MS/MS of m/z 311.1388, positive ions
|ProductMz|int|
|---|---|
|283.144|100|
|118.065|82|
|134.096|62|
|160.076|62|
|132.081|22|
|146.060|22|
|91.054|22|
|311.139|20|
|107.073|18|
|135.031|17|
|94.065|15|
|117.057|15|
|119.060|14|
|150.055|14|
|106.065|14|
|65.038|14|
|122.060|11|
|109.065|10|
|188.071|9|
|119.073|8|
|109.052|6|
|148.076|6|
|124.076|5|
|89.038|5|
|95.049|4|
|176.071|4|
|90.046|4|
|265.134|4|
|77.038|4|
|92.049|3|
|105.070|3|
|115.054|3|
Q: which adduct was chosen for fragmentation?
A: [M+H]+
Q: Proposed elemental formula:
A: C18H18N2O3
Q: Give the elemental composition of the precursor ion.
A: C18H19N2O3+
Q: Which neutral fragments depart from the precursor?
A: CO (carbon monoxide) to 283.144
Q: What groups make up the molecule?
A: imide; methoxy; aniline nitrogen; benzene ring
Q: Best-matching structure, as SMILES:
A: COc1ccccc1N1C(=O)CC(Nc2ccc(C)cc2)C1=O
Q: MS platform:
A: Orbitrap ID-X, MSn scans merged into one pseudo-MS2
Q: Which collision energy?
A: merged NCE 15/20/30/40/60
